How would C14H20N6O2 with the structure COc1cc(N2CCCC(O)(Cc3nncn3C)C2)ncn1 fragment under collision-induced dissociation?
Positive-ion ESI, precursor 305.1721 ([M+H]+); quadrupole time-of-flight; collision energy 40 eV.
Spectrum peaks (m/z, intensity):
| Mass | rel_int | assignment |
| ---: | ---: | ---: |
| 96.0815 | 0.03 | C6H10N+ |
| 98.0720 | 0.03 | C4H8N3+ |
| 109.0402 | 0.02 | C5H5N2O+ |
| 138.0669 | 0.24 | C6H8N3O+ |
| 149.0715 | 0.04 | C8H9N2O+ |
| 150.1034 | 0.07 | C8H12N3+ |
| 162.1032 | 0.07 | C9H12N3+ |
| 180.0771 | 0.03 | C8H10N3O2+ |
| 190.0987 | 0.07 | C10H12N3O+ |
| 193.0851 | 0.02 |  |
| 204.1139 | 0.48 | C11H14N3O+ |
| 208.1084 | 1.00 | C10H14N3O2+ |
| 287.1617 | 0.05 | C14H19N6O+ |
